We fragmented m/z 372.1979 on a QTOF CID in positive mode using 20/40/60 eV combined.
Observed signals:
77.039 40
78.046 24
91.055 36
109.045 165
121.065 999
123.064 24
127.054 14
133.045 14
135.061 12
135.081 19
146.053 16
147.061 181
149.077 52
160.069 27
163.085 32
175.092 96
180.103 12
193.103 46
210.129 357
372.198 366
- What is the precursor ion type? [M+H]+
- MolecularFormula: C22H26FNO3
- What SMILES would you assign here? O=C(CCc1ccc(OC)cc1)NCC1(c2cccc(F)c2)CCOCC1
